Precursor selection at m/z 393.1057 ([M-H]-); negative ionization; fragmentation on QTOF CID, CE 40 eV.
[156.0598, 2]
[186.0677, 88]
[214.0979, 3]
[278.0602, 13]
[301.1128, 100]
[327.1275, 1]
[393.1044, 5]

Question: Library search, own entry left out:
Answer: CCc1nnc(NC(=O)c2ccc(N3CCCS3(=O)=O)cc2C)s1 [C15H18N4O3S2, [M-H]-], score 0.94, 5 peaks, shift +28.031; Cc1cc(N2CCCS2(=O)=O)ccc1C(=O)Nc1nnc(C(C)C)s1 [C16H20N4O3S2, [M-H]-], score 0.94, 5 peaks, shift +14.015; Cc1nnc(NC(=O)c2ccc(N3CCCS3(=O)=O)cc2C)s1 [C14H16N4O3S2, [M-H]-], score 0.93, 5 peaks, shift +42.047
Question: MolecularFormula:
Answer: C17H22N4O3S2
Question: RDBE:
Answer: 9
Question: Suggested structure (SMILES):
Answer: Cc1cc(N2CCCS2(=O)=O)ccc1C(=O)Nc1nnc(C(C)(C)C)s1
